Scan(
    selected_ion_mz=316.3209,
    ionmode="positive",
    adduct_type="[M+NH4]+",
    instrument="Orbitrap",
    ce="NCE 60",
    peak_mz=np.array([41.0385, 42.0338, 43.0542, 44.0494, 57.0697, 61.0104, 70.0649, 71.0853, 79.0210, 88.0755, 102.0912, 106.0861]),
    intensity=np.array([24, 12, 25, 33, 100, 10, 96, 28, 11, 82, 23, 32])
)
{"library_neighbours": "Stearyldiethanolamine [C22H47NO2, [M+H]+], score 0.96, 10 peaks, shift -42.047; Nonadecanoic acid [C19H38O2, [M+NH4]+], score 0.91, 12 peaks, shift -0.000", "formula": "C19H38O2", "fragments": "71.0853 C5H11+, 57.0697 C4H9+, 43.0542 C3H7+, 41.0385 C3H5+", "np_class": "Fatty acids > Fatty esters > Wax monoesters", "smiles": "CCCCCCCCCCCCCCCCCC(=O)OC", "name": "Methyl stearate"}
